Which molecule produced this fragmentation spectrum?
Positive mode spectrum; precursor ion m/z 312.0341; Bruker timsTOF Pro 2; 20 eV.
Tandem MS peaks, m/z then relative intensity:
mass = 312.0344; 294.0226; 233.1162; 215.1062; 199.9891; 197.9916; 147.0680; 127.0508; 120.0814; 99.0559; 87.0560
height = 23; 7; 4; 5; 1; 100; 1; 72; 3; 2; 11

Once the [M+H]+ adduct is accounted for, M = 312.0341 - 1.0073 = 311.0268 Da.
The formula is C12H14BrN3O2 (-0.4 ppm, RDBE 7).
Going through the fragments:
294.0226 C12H13BrN3O+, loss of water (H2O)
233.1162 C12H15N3O2+, loss of a bromine radical (Br)
215.1062 C12H13N3O+, loss of BrH2O
197.9916 C8H9BrN+, loss of C4H6N2O2
127.0508 C5H7N2O2+, loss of C7H8BrN
87.0560 C3H7N2O+, loss of C9H8BrNO
Assign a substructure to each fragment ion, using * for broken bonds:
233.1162 *c1ccc(NCC(=O)N2CCNC2=O)cc1C
197.9916 *CNc1ccc(Br)c(C)c1
127.0508 *CC(=O)N1CCNC1=O
87.0560 *N1CCNC1=O
Solution: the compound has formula C12H14BrN3O2 and SMILES Cc1cc(NCC(=O)N2CCNC2=O)ccc1Br.
